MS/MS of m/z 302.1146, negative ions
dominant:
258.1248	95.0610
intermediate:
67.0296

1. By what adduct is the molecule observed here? [M-H]-
2. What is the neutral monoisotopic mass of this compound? 303.1219
3. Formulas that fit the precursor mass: C15H17N3O4 (-0.1 ppm), C8H23ClN5O3P (-2.7 ppm), C12H18FN3O5 (-3.9 ppm), C8H14F5N7 (-4.0 ppm), C16H18FN3S (+4.4 ppm); 17 CHNOPSFCl formulas within 5 ppm
4. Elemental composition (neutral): C15H17N3O4
5. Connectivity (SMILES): CCn1cc(C(=O)NC(C(=O)O)c2ccc(OC)cc2)cn1
6. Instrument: Orbitrap ID-X
7. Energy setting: NCE 20
